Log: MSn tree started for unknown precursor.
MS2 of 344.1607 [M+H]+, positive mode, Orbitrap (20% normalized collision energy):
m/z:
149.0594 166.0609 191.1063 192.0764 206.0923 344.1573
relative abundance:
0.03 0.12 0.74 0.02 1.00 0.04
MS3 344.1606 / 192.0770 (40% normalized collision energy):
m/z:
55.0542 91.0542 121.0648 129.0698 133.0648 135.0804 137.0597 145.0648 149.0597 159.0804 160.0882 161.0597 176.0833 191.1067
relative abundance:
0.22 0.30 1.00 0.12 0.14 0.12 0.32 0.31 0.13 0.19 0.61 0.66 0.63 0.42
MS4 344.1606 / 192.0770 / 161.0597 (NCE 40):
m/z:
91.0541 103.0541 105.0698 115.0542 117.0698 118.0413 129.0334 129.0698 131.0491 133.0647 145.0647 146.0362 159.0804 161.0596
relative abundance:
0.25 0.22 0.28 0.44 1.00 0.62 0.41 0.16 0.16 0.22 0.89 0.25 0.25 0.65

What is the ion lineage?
C18H22N3O4+, minus C9H12O2 gives C9H10N3O2+
- Candidate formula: C18H21N3O4
- Structure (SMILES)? COc1ccc(OC)c(C2CCCN2C(=O)c2ccnc(OC)n2)c1
- What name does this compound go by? 4-[2-(2,5-dimethoxyphenyl)pyrrolidine-1-carbonyl]-2-methoxypyrimidine
